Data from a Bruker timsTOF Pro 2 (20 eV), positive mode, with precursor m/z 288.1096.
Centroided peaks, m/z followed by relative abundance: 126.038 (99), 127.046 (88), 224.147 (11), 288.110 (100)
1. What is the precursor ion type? [M+H]+
2. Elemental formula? C13H21NO2S2
3. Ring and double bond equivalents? 4
4. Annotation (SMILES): Cc1nc(CS(=O)(=O)CC2CCCCC2)sc1C
5. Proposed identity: 2-(cyclohexylmethanesulfonylmethyl)-4,5-dimethyl-1,3-thiazole
